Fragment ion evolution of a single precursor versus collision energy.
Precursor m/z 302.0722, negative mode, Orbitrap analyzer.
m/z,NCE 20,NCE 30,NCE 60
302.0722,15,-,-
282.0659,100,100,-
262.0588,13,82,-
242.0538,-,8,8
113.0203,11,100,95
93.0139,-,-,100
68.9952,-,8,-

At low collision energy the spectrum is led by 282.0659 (C13H8F4N3-); at high energy, 93.0139 (C6H2F-) takes over.
Q: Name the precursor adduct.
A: [M-H]-
Q: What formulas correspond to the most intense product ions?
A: 282.0659 C13H8F4N3-, 262.0588 C13H7F3N3-, 113.0203 C6H3F2-, 93.0139 C6H2F-
Q: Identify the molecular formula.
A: C13H10F5N3
Q: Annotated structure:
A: Cc1nc(NCc2c(F)cccc2F)cc(C(F)(F)F)n1
Q: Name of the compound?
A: N-[(2,6-difluorophenyl)methyl]-2-methyl-6-(trifluoromethyl)pyrimidin-4-amine
